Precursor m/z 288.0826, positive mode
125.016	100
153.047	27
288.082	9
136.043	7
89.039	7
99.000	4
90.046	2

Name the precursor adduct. [M+H]+. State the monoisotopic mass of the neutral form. 287.0747. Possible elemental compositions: C13H18ClNO2S (+2.3 ppm), C12H18NO3PS (+2.9 ppm), C9H8F3N7O (+3.8 ppm), C8H19Cl2N5S (+5.2 ppm); 42 CHNOPSFCl formulas within 10 ppm. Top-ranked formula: C13H18ClNO2S. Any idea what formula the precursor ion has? C13H19ClNO2S+. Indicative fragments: 125.016 = chlorobenzyl. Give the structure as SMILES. CC(Cc1ccc(Cl)cc1)NC1CCS(=O)(=O)C1. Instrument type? Bruker timsTOF Pro 2. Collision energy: 20/40/60 eV combined. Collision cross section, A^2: 164.5.
